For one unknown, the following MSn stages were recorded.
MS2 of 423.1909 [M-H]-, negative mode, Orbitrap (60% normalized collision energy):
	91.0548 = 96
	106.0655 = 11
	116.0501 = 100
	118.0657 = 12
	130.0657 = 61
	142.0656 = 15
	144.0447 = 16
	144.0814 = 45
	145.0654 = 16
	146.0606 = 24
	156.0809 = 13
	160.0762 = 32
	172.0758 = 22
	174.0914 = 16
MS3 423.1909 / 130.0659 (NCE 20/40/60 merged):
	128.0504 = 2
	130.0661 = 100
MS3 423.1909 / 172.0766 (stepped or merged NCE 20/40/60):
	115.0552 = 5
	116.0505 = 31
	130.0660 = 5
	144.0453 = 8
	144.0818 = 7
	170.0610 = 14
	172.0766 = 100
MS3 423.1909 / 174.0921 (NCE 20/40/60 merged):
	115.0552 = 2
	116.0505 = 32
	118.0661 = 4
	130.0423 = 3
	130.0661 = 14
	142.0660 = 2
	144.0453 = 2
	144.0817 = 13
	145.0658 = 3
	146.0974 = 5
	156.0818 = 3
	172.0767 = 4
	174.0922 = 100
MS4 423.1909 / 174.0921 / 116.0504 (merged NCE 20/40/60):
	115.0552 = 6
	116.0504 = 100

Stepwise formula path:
C24H27N2O5-, minus C15H19NO5 gives C9H8N-
C24H27N2O5-, minus C13H17NO4 gives C11H10NO-
C24H27N2O5-, minus C13H15NO4 gives C11H12NO-, minus C3H6O gives C8H6N-
Neutral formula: C24H28N2O5
Give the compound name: benazepril
SMILES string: CCOC(=O)C(CCc1ccccc1)NC1CCc2ccccc2N(CC(=O)O)C1=O
